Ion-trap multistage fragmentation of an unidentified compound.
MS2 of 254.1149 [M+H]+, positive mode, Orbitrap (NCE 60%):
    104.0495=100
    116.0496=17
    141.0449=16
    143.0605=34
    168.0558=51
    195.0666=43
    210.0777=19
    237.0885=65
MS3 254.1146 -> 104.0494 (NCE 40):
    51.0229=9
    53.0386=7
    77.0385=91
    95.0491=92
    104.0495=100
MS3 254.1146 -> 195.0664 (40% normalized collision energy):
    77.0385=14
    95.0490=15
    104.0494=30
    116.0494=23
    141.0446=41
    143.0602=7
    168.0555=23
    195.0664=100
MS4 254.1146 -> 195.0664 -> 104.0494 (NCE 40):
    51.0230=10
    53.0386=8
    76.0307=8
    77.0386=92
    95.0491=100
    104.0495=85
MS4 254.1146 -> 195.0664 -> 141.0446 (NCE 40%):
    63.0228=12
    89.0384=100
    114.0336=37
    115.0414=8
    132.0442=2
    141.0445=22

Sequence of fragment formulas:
C12H12N7+ -(CH5N3)-> C11H7N4+ -(C2H2N2)-> C9H5N2+
formula	C12H11N7
smiles	Nc1nc(N)c2nc(-c3ccccc3)c(N)nc2n1
name	triamterene
